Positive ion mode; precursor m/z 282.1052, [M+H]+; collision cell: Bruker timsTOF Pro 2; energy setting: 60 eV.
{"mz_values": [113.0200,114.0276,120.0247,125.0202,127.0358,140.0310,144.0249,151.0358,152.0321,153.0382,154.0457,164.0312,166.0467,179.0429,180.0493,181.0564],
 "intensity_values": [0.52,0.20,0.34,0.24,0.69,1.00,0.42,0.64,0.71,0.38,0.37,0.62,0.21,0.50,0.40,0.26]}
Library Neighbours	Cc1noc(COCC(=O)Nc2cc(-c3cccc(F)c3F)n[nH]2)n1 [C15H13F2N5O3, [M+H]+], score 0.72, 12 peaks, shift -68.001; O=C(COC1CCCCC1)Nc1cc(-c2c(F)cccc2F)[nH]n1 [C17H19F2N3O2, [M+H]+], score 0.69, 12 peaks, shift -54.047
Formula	C13H13F2N3O2
Smiles	CCOCC(=O)Nc1cc(-c2cccc(F)c2F)n[nH]1
